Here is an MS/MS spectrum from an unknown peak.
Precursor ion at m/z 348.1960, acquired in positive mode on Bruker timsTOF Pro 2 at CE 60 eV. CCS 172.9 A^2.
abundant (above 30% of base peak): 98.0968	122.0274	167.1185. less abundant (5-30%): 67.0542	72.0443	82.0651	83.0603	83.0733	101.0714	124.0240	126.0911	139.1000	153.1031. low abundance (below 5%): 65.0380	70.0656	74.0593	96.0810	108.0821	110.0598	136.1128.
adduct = [M+H]+
neutral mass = 347.1879
precursor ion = C15H30N3O4S+
fragments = 167.1185 C9H15N2O+, 126.0911 C7H12NO+, 122.0274 C3H8NO2S+, 101.0714 C4H9N2O+, 98.0968 C6H12N+
formula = C15H29N3O4S
rdbe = 3
groups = amide, methoxy, tertiary amine, sulfonamide, pyrrolidine
smiles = O=S(C)(=O)N(C)CC(=O)N(C)C1CCCC1N1CCC(OC)C1
